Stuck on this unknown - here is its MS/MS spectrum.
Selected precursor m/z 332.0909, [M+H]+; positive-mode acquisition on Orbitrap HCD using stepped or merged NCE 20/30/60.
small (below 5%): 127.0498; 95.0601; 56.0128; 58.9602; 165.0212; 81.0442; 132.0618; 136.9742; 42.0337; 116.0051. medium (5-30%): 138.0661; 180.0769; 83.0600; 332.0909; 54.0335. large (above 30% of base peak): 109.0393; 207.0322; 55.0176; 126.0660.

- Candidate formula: C15H14ClN5O2
- Which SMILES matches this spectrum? c1cnn(C)c1C(=O)NCCc1nc(-c2cccc(Cl)c2)no1
